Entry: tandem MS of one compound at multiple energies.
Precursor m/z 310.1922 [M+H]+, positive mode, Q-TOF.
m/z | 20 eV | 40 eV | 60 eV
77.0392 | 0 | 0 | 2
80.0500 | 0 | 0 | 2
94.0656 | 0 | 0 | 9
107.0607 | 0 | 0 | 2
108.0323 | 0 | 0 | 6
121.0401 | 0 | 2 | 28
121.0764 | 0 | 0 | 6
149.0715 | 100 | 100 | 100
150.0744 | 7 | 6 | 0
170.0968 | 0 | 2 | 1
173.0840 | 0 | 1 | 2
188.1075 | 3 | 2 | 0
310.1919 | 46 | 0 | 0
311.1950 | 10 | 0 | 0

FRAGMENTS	149.0715 C8H9N2O+, 121.0401 C6H5N2O+
FORMULA	C19H23N3O
SMILES	Cc1cc(C)c2c(c1)CCN(C(=O)c1cnn3c1CCCC3)C2
